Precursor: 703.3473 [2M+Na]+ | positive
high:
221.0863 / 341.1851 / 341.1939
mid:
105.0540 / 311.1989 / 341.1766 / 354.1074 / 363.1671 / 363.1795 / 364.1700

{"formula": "C20H24N2O3", "name": "N-methyl-N-(2-oxo-1-phenylpiperidin-3-yl)-2-(propan-2-yl)furan-3-carboxamide", "smiles": "CC(C)c1occc1C(=O)N(C)C1CCCN(c2ccccc2)C1=O", "instrument": "Bruker timsTOF Pro 2", "collision_energy": "20/40/60 eV combined", "ccs": "243.7"}
